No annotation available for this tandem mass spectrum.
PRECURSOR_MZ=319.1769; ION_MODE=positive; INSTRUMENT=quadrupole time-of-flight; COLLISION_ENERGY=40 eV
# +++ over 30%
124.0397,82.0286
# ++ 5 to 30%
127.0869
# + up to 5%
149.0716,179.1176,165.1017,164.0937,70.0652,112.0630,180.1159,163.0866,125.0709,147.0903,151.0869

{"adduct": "[M+H]+", "formula": "C16H22N4O3", "smiles": "c1(C(=O)N2CCCC2c2c(C)nn(C)c2OC)c(C)noc1C"}
